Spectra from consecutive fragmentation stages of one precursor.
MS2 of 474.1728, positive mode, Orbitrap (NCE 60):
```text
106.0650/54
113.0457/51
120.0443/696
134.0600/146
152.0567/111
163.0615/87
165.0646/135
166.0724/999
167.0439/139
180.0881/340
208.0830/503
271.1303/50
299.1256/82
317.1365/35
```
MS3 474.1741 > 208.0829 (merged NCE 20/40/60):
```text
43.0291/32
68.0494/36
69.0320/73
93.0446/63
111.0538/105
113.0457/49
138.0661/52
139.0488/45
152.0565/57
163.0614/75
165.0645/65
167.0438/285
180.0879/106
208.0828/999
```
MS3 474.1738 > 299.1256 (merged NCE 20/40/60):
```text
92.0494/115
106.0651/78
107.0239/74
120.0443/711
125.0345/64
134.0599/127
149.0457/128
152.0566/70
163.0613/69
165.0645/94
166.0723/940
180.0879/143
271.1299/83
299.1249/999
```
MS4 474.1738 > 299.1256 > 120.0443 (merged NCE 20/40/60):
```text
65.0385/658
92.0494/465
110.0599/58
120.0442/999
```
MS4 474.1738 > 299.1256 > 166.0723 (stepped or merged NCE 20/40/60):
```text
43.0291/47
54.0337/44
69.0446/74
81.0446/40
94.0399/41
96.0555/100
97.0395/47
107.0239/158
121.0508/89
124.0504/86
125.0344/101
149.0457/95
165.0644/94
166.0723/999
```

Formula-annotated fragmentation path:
C20H24N7O7+ -(C12H14N2O5)-> C8H10N5O2+
C20H24N7O7+ -(C6H9NO5)-> C14H15N6O2+ -(C7H9N5O)-> C7H6NO+
C20H24N7O7+ -(C6H9NO5)-> C14H15N6O2+ -(C8H7NO)-> C6H8N5O+
Which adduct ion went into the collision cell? [M+H]+
Formula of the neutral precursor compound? C20H23N7O7
What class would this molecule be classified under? Pterins and derivatives
Name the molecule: Calcium levofolinate
Suggested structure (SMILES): c1cc(C(=O)NC(CCC(=O)O)C(=O)O)ccc1NCC1CNc2[nH]c(N)nc(=O)c2N1C=O
